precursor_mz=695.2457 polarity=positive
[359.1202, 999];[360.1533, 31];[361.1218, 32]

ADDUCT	[2M+Na]+
FORMULA	C14H19F3N2O4
INSTRUMENT	Bruker timsTOF Pro 2
COLLISION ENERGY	40 eV
CCS	230.3
